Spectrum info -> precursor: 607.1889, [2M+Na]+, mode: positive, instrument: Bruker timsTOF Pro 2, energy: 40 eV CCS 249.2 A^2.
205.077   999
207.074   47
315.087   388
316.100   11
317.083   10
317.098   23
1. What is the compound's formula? C13H16N4O2S
2. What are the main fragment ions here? 205.077 C9H14N2NaS+
3. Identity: 3-[(2-methyl-4,5,6,7-tetrahydro-1,3-benzothiazol-4-yl)methyl]-1-(1,2-oxazol-3-yl)urea
4. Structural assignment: Cc1nc2c(s1)CCCC2CNC(=O)Nc1ccon1
